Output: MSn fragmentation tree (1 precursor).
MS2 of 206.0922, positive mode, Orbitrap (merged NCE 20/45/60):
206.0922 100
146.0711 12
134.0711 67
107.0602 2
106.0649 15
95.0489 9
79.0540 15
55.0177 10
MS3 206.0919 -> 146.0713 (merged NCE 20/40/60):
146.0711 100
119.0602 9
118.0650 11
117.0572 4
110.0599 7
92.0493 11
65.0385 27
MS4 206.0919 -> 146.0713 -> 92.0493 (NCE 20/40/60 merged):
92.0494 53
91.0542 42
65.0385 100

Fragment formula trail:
C10H12N3O2+ -(C2H4O2)-> C8H8N3+ -(C2H2N2)-> C6H6N+
{"adduct": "[M+H]+", "formula": "C10H11N3O2", "smiles": "OC(=O)CCn1cc2cc(C)cnc2n1"}
